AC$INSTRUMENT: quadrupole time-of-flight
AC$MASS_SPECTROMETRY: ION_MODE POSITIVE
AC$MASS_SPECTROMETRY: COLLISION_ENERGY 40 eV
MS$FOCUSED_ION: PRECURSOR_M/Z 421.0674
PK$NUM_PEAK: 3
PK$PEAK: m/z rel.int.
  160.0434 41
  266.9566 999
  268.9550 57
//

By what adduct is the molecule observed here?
[M+H]+
Empirical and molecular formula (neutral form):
C18H18BrFN4O2
Precursor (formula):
C18H19BrFN4O2+
Precursor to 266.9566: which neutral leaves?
C8H14N2O
Annotated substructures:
amide, lactam, benzene ring, piperidine, pyrazole, aryl fluoride, aryl bromide
What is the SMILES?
O=C1CC2(CCN(C(=O)c3nn(-c4ccc(F)cc4)cc3Br)CC2)CN1
